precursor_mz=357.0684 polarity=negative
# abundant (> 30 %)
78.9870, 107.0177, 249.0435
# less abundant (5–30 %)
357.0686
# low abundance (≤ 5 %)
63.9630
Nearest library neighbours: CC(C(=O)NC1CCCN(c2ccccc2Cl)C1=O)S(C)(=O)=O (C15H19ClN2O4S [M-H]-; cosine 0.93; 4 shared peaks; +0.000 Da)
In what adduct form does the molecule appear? [M-H]-
Neutral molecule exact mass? 358.0754
Possible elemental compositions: C15H19ClN2O4S (+0.8 ppm), C16H14F4N2OS (-1.7 ppm), C15H17Cl2FN4O (-1.9 ppm), C11H18O13 (+2.6 ppm), C11H21Cl2N4O3P (+7.9 ppm); 137 CHNOPSFCl formulas within 10 ppm
So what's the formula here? C15H19ClN2O4S
Proposed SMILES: CCS(=O)(=O)CC(=O)NC1CCCN(c2ccccc2Cl)C1=O
Name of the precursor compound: N-[1-(2-chlorophenyl)-2-oxopiperidin-3-yl]-2-(ethanesulfonyl)acetamide
Instrument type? Bruker timsTOF Pro 2
Energy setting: 20 eV
CCS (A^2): 180.1
